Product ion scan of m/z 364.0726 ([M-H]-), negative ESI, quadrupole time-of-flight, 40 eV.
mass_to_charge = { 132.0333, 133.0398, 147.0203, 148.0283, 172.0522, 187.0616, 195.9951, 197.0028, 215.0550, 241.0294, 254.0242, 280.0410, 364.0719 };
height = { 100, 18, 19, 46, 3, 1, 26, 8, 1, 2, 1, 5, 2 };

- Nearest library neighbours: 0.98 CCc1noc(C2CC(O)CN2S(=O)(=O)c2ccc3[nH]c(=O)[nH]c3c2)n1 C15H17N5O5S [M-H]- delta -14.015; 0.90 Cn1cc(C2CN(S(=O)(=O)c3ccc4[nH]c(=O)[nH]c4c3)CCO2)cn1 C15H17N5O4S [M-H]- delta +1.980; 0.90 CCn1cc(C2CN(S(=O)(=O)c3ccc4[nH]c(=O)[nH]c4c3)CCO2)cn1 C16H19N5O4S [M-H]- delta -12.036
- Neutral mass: 365.0794
- Possible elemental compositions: C14H15N5O5S (+1.3 ppm), C8H21Cl2N7O3S (-1.3 ppm), C15H16F4NO3P (-1.4 ppm), C15H8FN9O2 (+3.8 ppm), C20H10F3N3O (+6.2 ppm); 127 CHNOPSFCl formulas within 10 ppm
- Assigned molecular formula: C14H15N5O5S
- Which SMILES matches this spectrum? Cc1noc(C2CC(O)CN2S(=O)(=O)c2ccc3[nH]c(=O)[nH]c3c2)n1
